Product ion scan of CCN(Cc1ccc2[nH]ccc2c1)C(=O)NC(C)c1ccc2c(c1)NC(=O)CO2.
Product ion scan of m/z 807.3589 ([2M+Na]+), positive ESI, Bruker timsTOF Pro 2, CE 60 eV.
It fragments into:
[
#1 x 135.093, relInt 5, id C8H11N2+
#2 x 197.104, relInt 16, id C11H14N2Na+
#3 x 415.175, relInt 100, id C22H24N4NaO3+
]
